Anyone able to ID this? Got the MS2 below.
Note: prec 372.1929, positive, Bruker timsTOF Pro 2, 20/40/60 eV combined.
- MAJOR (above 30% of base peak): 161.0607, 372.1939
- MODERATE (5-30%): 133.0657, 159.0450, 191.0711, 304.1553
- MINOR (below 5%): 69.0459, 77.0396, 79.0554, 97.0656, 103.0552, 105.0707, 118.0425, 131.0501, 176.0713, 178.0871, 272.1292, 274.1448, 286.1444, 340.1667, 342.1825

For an [M+H]+ ion, the uncharged species has mass 372.1929 - 1.0073 = 371.1856 Da.
Accurate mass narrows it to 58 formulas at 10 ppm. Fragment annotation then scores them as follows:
C13H25N9O2S +1.2 ppm, 100%
C20H25N3O4 +3.0 ppm, 100%
C18H27F2N3OS +3.6 ppm, 97%
C15H26ClN7O2 +5.3 ppm, 95%
C14H26N7O3P +5.8 ppm, 100%
Rather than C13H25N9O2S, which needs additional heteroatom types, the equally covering C20H25N3O4 is selected (+3.0 ppm, RDBE 10).
Explained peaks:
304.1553 C17H22NO4+, loss of C3H4N2
191.0711 C11H11O3+, loss of C9H15N3O
161.0607 C10H9O2+, loss of C10H17N3O2
159.0450 C10H7O2+, loss of C10H19N3O2
133.0657 C9H9O+, loss of C11H17N3O3
It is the C20H25N3O4 compound drawn as c1ccc(C2(OC)COC2)cc1C(=O)NC1CC(Cn2ccnc2)CC1O.
